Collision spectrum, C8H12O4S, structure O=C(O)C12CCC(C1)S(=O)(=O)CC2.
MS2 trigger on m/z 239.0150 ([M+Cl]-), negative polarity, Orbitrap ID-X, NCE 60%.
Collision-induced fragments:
63.9619,100.0|64.9697,6.6|78.9854,42.4|139.0757,10.4
